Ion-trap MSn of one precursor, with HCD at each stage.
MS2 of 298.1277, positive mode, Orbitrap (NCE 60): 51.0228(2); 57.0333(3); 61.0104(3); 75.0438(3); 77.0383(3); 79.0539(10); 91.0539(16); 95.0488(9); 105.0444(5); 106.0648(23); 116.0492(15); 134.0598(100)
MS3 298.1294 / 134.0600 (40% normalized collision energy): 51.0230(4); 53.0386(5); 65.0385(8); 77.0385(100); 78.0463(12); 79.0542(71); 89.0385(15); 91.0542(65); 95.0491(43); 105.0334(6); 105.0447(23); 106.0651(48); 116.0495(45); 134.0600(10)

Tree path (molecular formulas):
C14H20NO6+, minus C6H12O5 gives C8H8NO+
1. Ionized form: [M+H]+
2. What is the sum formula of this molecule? C14H19NO6
3. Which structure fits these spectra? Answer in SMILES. CNc1ccccc1C(=O)OC1OC(C)C(O)C(O)C1O
